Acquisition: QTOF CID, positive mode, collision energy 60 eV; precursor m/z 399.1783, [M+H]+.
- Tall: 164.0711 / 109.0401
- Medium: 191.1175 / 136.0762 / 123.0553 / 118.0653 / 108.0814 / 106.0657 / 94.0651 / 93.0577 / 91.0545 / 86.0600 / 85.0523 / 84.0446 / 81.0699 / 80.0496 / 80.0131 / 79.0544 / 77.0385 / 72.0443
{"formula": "C19H22N6O4", "smiles": "Cn1cc(-c2nc(C3COCCN3C(=O)c3noc4c3CCCCC4)no2)cn1"}
